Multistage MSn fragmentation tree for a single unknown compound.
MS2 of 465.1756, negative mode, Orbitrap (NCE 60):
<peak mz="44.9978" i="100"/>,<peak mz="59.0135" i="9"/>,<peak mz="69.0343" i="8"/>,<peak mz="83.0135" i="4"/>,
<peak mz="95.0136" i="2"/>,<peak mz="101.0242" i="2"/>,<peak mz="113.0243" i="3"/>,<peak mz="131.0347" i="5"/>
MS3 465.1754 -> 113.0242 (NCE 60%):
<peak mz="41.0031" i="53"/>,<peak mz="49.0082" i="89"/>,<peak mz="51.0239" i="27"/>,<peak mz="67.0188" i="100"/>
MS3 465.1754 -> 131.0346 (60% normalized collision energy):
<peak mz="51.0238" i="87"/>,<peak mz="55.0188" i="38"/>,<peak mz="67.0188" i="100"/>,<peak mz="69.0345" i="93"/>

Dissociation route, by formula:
C23H29O10- -(C18H24O7)-> C5H5O3-
C23H29O10- -(C18H22O6)-> C5H7O4-
Which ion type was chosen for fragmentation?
[M+HCOO]-
Which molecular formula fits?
C22H28O8
Natural-product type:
Terpenoids > Sesquiterpenoids > Germacrane sesquiterpenoids
Proposed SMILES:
C=C1C(=O)OC2C=C(C)C(OC(C)=O)CC=C(C)CC(OC(=O)C(=CCO)CO)C12
It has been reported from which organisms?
Schkuhria pinnata, Eupatorium cannabinum, Eupatorium glehnii, Eupatorium chinense, among others
